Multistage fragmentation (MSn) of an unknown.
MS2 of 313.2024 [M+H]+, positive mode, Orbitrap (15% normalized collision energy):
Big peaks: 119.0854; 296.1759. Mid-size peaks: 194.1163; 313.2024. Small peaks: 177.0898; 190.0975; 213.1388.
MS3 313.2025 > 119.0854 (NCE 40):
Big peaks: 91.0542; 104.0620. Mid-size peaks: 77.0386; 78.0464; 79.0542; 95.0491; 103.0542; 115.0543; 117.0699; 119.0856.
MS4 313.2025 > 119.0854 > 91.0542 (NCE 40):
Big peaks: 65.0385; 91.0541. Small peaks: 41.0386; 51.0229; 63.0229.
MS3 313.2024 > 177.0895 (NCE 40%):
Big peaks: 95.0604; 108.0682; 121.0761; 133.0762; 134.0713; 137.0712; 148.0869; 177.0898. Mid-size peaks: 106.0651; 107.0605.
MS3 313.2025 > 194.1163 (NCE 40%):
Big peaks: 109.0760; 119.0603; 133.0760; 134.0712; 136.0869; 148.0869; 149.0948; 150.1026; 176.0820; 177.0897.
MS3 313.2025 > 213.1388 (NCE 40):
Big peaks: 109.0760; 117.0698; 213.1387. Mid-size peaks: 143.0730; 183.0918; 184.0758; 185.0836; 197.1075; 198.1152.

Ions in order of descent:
C18H25N4O+ -(C9H14N4O)-> C9H11+ -(C2H4)-> C7H7+
C18H25N4O+ -(C9H14N)-> C9H11N3O+
C18H25N4O+ -(C9H11)-> C9H14N4O+
C18H25N4O+ -(C4H8N2O)-> C14H17N2+
{"formula": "C18H24N4O", "smiles": "CCc1cccc(CNC2CCC(=O)NC2c2cnn(C)c2)c1"}
